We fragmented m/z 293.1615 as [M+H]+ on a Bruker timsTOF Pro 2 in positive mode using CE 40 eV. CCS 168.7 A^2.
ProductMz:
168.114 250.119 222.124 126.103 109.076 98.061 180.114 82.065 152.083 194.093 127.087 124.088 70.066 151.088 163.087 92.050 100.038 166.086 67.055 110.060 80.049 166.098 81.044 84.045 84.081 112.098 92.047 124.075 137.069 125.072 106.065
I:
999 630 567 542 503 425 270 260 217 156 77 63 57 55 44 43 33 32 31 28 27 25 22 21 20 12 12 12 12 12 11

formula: C14H20N4O3
smiles: Cc1nc(C2CCN(C(=O)C3CC(=O)N(C)C3)CC2)no1
